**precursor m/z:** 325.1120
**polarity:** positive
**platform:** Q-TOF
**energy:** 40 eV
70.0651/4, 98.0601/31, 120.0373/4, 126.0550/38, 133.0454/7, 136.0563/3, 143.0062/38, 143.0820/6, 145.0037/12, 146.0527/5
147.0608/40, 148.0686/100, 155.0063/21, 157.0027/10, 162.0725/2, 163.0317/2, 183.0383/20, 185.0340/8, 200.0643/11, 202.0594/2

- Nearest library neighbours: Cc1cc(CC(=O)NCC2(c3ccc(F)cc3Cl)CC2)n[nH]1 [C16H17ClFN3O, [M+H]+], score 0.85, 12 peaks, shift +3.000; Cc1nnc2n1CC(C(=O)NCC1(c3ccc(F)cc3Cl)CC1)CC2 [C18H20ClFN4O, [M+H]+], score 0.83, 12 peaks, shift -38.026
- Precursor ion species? [M+H]+
- Formula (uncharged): C16H18ClFN2O2
- Neutral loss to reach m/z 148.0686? C6H10ClN2O2
- Report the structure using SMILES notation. O=C1CC(C(=O)NCC2(c3ccc(F)cc3Cl)CC2)CCN1
